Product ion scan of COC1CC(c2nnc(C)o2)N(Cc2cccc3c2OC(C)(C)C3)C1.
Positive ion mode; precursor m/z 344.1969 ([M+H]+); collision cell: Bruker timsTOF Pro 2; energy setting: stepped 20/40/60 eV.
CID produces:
**STRONG (>30%)** 161.097 [C11H13O+]	260.165 [C16H22NO2+]
**MEDIUM (5-30%)** 91.055 [C7H7+]	119.050 [C8H7O+]
**WEAK (<5%)** 105.070 [C8H9+]
